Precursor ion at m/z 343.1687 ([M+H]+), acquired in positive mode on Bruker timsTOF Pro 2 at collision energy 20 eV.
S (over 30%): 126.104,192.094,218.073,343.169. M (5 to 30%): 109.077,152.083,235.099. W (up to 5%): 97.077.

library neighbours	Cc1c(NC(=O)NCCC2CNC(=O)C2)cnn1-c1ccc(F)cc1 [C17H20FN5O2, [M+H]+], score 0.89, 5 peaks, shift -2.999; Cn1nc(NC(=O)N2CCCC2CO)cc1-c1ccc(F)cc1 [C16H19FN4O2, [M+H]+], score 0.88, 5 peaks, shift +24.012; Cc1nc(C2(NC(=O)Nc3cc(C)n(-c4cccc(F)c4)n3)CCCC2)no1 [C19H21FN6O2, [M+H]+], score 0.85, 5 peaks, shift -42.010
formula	C17H19FN6O
precursor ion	C17H20FN6O+
fragments	235.099 C11H12FN4O+, 218.073 C11H9FN3O+, 192.094 C10H11FN3+, 152.083 C7H10N3O+, 126.104 C6H12N3+
smiles	Cc1cc(NC(=O)NCCc2ccnn2C)nn1-c1cccc(F)c1
name	3-[1-(3-fluorophenyl)-5-methyl-1H-pyrazol-3-yl]-1-[2-(1-methyl-1H-pyrazol-5-yl)ethyl]urea
